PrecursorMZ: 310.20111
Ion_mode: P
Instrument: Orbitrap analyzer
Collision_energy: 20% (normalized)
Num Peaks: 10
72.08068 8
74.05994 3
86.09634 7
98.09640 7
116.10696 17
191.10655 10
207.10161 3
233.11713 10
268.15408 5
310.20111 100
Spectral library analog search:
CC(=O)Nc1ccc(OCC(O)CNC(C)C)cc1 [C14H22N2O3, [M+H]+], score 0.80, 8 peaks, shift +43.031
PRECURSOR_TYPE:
[M+H]+
Which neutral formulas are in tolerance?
C17H27NO4 (-0.6 ppm), C10H27N7O2S (-2.8 ppm), C18H28FNS (+3.8 ppm), C14H28FNO5 (-4.3 ppm); 9 CHNOPSFCl formulas within 5 ppm
Elemental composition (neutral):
C17H27NO4
Formula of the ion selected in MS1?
C17H28NO4+
Based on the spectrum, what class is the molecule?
Benzenoids > Phenol esters
Substructure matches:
ester, alcohol, secondary amine, benzene ring
Top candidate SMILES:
Cc1c(C)c(OCC(O)CNC(C)C)cc(C)c1OC(C)=O
State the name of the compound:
Metipranolol
